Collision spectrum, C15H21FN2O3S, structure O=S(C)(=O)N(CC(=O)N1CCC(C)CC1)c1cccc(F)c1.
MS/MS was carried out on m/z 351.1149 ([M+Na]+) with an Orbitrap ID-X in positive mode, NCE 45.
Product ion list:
idx,M/Z,rel. int. (%),ion
1,111.0551,39,
2,120.0781,16,C6H11NNa+
3,121.0859,23,
4,135.0439,100,
5,149.0809,83,C7H12NNaO+
6,164.0820,11,
7,272.1298,10,C14H18FN2NaO+
8,308.1012,12,
